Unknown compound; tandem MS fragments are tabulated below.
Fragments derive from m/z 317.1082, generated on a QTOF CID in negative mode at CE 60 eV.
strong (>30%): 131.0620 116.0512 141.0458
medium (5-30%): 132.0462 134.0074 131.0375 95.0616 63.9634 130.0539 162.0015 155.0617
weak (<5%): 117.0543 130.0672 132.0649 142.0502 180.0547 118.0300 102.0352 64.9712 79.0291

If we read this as [M-H]-, the neutral should be 317.1082 + 1.0073 = 318.1155 Da.
Note: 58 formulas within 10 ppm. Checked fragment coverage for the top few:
C15H18N4O2S +1.4 ppm, 99%
C12H19FN4O3S -2.2 ppm, 98%
C10H13F3N8O -3.0 ppm, 87%
C7H14F4N8O2 -6.6 ppm, 93%
Best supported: C15H18N4O2S, mass error +1.4 ppm, RDBE 9.
Annotated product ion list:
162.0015 C8H4NOS-, loss of C7H13N3O
134.0074 C7H4NS-, loss of C8H13N3O2
116.0512 C8H6N-, loss of C7H11N3O2S
95.0616 C5H7N2-, loss of C10H10N2O2S
63.9634 O2S-, loss of C15H17N4
Structural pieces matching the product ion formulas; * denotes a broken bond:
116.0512 *c1ccc(C#N)cc1C
95.0616 *c1cn(C)nc1C
Annotated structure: 4-cyano-N-[1-(1,3-dimethyl-1H-pyrazol-4-yl)ethyl]-2-methylbenzene-1-sulfonamide (C15H18N4O2S), Cc1cc(C#N)ccc1S(=O)(=O)NC(C)c1cn(C)nc1C
